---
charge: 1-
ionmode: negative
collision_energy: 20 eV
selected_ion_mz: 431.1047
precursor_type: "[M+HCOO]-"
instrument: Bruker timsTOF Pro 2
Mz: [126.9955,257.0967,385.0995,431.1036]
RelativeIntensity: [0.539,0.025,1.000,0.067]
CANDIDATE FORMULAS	C21H17F3N2S (+0.1 ppm), C17H23ClN2O4S (-0.5 ppm), C15H25ClFO6P (+0.9 ppm), C18H18F4N2OS (-2.8 ppm), C15H19F5N2O2S (-5.8 ppm); 164 CHNOPSFCl formulas within 10 ppm
FORMULA	C17H23ClN2O4S
NEUTRAL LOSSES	CH2O2 (formic acid from the adduct) to 385.0995
SMILES	CS(=O)(=O)CC1(CNC(=O)N2CCC(Oc3cccc(Cl)c3)C2)CC1
